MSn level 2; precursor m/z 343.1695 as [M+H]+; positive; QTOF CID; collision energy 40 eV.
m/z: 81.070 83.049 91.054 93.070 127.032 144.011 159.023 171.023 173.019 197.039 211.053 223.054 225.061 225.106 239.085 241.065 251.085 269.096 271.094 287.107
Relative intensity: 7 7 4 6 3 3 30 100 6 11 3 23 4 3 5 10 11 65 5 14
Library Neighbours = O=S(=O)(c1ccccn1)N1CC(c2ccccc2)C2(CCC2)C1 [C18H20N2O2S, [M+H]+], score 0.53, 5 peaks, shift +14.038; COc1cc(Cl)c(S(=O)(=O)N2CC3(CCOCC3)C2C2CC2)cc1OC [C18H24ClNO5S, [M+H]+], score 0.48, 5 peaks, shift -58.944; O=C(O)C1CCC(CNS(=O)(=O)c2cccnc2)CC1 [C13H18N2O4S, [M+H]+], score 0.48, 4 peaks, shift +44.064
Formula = C16H26N2O4S
Fragments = 287.107 C12H19N2O4S+, 269.096 C12H17N2O3S+, 223.054 C10H11N2O2S+
Smiles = Cc1nc(NCC(O)C2CCOCC2)sc1C(=O)OC(C)(C)C
